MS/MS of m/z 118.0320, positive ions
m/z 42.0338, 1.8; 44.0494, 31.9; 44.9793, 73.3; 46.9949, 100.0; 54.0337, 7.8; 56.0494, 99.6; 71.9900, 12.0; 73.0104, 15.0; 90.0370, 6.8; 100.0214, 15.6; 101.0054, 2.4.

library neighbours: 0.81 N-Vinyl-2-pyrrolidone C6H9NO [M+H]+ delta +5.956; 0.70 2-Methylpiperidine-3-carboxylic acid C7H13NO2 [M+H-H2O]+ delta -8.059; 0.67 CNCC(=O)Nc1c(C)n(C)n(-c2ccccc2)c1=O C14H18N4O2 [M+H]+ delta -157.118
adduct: [M+H]+
neutral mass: 117.0248
formula: C4H7NOS
precursor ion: C4H8NOS+
smiles: NC1CCSC1=O
name: Homocysteine thiolactone
reported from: Homo sapiens
instrument: Orbitrap ID-X
collision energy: NCE 60
